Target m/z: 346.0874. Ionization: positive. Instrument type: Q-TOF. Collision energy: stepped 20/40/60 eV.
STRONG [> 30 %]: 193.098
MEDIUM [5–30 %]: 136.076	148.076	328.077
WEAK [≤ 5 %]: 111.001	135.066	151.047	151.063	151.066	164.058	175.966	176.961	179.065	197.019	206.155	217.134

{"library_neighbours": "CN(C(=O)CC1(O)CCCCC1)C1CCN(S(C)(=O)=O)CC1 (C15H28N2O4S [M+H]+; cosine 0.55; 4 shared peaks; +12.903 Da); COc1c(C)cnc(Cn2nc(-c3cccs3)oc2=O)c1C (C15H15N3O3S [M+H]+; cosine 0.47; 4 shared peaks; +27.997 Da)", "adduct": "[M+H]+", "candidate_formulas": "C15H20ClNO4S (-0.1 ppm), C9H15F3N5O4P (-3.6 ppm), C14H9F2N7O2 (+4.5 ppm), C7H16ClF4N5O4 (-7.5 ppm); 91 CHNOPSFCl formulas within 10 ppm", "formula": "C15H20ClNO4S", "fragments": "328.077 C15H19ClNO3S+, 151.047 C8H9NS+, 136.076 C8H10NO+", "smiles": "O=C(O)CCCC1CCCCN1S(=O)(=O)c1ccc(Cl)cc1"}
